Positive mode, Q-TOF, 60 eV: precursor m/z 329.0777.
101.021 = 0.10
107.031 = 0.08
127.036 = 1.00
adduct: [M+H]+
neutral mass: 328.0693
candidate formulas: C8H14ClFN6O5 (+1.8 ppm), C14H14F2N2O3S (+3.4 ppm), C14H17FN2O2S2 (-3.4 ppm); 93 CHNOPSFCl formulas within 10 ppm
formula: C14H14F2N2O3S
precursor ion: C14H15F2N2O3S+
fragments: 127.036 C7H5F2+
smiles: Fc1cc(F)ccc1CS(=O)(=O)NCc1cccc(OC)n1
